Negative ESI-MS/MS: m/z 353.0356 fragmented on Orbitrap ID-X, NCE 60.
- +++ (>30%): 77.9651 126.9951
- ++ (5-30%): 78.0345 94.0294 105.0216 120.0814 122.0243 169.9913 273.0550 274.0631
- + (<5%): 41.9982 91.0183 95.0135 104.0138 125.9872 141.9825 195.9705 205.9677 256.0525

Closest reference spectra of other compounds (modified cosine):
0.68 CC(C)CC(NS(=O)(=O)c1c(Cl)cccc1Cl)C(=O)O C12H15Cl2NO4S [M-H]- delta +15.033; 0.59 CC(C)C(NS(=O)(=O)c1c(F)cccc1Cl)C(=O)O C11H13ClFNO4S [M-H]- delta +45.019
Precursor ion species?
[M-H]-
Molecule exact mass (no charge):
354.0441
Proposed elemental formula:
C15H15ClN2O4S
Class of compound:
Benzene and substituted derivatives / Anilides
What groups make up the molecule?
amide, phenol, sulfonamide, benzene ring, aryl chloride
SMILES:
Cc1cccc(C)c1NC(=O)c1cc(S(N)(=O)=O)c(Cl)cc1O
What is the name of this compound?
Xipamide
